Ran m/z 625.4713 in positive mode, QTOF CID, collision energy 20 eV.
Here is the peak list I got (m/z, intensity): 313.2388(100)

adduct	[2M+H]+
formula	C19H28N4
